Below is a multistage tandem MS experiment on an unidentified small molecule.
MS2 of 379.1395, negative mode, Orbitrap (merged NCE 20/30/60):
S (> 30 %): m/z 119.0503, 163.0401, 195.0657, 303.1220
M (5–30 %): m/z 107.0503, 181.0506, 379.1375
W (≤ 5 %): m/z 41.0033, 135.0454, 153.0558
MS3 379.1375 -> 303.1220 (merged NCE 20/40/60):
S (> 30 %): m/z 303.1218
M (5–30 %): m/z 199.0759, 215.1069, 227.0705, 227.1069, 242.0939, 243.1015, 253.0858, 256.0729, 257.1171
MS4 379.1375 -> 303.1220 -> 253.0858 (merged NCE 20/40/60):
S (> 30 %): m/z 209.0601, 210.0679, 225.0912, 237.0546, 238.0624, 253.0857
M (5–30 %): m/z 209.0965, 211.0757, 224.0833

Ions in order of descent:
C19H23O8- -(C2H4O3)-> C17H19O5- -(CH6O2)-> C16H13O3-
Ion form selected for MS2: [M-H]-
What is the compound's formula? C19H24O8
What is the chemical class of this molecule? Benzoic acids and derivatives
Exam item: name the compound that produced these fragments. methyl 2-(4,5-dihydroxy-6-methoxy-3,6-dimethyl-2-oxocyclohex-3-en-1-yl)oxy-4-hydroxy-3,6-dimethylbenzoate
Translate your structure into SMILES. Oc1cc(C)c(C(=O)OC)c(OC2C(=O)C(C)=C(O)C(O)C2(C)OC)c1C
